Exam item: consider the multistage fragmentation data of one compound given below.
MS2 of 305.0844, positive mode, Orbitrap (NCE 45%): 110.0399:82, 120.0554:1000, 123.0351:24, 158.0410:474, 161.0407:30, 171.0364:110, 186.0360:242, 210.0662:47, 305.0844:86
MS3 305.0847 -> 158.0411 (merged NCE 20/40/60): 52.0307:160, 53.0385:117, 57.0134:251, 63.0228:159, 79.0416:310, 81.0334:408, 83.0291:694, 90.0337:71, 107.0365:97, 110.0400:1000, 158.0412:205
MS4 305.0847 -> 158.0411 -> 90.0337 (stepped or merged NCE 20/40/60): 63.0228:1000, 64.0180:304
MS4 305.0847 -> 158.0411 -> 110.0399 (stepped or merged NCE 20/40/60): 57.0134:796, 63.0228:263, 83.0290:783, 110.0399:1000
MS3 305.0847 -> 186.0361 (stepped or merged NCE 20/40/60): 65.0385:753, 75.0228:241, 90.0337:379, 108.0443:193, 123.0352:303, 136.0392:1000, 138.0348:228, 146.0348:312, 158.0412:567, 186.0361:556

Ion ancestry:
C14H11F2N4O2+ -(C7H5N3O)-> C7H6F2NO+ -(CH2F2O)-> C6H4N+
C14H11F2N4O2+ -(C7H5N3O)-> C7H6F2NO+ -(CHFO)-> C6H5FN+
C14H11F2N4O2+ -(C6H5N3)-> C8H6F2NO2+
1. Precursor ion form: [M+H]+
2. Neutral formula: C14H10F2N4O2
3. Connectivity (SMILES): O=C(Nc1cccc(OC(F)F)c1)c1ccc2nccn2n1
